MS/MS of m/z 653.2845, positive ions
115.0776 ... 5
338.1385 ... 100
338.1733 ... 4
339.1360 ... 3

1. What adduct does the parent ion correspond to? [2M+Na]+
2. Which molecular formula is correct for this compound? C18H21NO4
3. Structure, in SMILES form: O=C(O)C1CC12CCN(C(=O)Cc1ccc3c(c1)CCO3)CC2
4. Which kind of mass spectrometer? Bruker timsTOF Pro 2
5. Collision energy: 60 eV
6. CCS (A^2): 239.2
